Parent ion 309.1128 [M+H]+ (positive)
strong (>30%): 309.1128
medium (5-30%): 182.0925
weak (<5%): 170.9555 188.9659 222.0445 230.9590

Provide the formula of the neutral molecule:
C12H16N6O2S
Fragment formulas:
182.0925 C8H12N3O2+
Loss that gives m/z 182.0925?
C4H5N3S
Enter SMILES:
N1(c2cnsn2)CCN(c2nc(OC)cc(OC)n2)CC1
Instrument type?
Orbitrap ID-X
Which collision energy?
NCE 20%
